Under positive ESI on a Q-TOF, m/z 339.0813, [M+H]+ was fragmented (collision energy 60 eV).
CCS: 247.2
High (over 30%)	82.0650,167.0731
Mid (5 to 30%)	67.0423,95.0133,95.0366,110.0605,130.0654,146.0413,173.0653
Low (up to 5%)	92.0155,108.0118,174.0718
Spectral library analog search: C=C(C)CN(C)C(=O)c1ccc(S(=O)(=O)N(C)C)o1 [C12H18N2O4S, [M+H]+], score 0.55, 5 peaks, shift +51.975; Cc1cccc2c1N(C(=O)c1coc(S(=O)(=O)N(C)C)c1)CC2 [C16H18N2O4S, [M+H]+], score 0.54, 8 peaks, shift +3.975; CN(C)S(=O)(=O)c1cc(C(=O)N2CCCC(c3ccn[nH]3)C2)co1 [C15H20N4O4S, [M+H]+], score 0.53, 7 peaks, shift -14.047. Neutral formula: C15H15FN2O4S. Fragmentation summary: 146.0413 C9H5FN+, 130.0654 C9H8N+, 110.0605 C6H8NO+, 95.0366 C5H5NO+, 95.0133 C5H3O2+. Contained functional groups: amide; sulfonamide; benzene ring; furan; aryl fluoride. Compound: 4-(6-fluoro-2,3-dihydro-1H-indole-1-carbonyl)-N,N-dimethylfuran-2-sulfonamide. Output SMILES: o1cc(C(=O)N2CCc3ccc(F)cc32)cc1S(=O)(=O)N(C)C.
